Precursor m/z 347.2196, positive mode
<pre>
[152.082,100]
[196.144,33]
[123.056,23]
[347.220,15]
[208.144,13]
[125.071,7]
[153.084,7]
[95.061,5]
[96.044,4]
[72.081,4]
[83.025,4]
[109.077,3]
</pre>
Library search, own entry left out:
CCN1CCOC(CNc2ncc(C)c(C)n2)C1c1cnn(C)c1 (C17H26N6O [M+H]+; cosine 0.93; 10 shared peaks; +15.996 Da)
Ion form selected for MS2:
[M+H]+
Neutral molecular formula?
C17H26N6O2
Elucidated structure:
CCN1CCOC(CNc2nc(C)cc(OC)n2)C1c1cnn(C)c1
MS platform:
Bruker timsTOF Pro 2
CE:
20/40/60 eV combined
CCS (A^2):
184.6
